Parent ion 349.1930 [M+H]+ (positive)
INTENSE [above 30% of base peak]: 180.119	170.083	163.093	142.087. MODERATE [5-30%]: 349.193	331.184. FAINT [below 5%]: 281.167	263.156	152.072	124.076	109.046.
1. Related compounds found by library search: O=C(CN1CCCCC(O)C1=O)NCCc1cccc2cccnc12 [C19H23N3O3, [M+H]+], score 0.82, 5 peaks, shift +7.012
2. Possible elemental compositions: C19H25FN2O3 (+2.3 ppm), C9H26F2N8O2S (-2.9 ppm), C9H23F3N8O3 (+3.5 ppm); 40 CHNOPSFCl formulas within 10 ppm
3. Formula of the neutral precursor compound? C19H25FN2O3
4. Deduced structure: CC(O)C(NC(=O)C1CC1)C(=O)NC1CCCC1c1ccc(F)cc1
5. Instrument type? Bruker timsTOF Pro 2
6. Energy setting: 20 eV
7. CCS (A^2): 177.3
